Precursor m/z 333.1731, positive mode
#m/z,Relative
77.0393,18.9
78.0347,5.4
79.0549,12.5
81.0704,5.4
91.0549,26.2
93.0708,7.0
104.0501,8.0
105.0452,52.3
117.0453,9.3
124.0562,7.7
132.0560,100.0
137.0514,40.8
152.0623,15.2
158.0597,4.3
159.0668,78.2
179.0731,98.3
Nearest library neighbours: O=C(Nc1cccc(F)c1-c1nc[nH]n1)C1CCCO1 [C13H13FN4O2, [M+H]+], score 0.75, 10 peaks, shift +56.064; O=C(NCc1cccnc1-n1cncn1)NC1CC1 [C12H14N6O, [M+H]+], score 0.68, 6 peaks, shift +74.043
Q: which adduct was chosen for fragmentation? [M+H]+
Neutral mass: 332.1649
Which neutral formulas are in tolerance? C17H21FN4O2 (+2.9 ppm), C18H30Cl2O (-4.7 ppm), C13H27ClF2N2O3 (-6.0 ppm), C16H29ClN2OS (-9.3 ppm); 39 CHNOPSFCl formulas within 10 ppm
So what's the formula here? C17H21FN4O2
Annotated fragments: 179.0731 C8H8FN4+, 159.0668 C8H7N4+, 158.0597 C10H8NO+, 124.0562 C7H7FN+, 81.0704 C6H9+
Detected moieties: amide; benzene ring; aryl fluoride
Report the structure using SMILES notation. O=C(CCCC1CCOCC1)Nc1cccc(F)c1-c1nc[nH]n1
Proposed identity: N-[3-fluoro-2-(1H-1,2,4-triazol-3-yl)phenyl]-4-(oxan-4-yl)butanamide
MS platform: Bruker timsTOF Pro 2
Energy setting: 60 eV
CCS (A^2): 173.7
